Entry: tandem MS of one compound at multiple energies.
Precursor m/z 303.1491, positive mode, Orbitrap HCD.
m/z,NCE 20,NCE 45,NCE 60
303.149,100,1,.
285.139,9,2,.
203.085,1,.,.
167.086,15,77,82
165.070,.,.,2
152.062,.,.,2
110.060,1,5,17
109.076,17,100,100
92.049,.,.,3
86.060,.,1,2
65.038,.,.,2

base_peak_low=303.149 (C20H19N2O+); base_peak_high=109.076 (C6H9N2+)
Note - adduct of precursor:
[M+H]+
Which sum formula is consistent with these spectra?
C20H18N2O
Identify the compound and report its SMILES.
Cc1ccc(NC(=O)Cc2ccc(-c3ccccc3)cc2)nc1
